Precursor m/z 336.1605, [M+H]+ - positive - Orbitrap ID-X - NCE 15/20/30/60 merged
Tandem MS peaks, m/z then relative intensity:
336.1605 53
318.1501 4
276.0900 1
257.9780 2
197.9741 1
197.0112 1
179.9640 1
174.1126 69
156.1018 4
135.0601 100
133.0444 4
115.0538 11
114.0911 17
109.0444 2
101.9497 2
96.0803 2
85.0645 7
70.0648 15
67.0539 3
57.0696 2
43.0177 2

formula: C18H22FNO4
smiles: c1cc2c(cc1F)CCC2C(=O)N(CCC(=O)O)CC1CCCO1
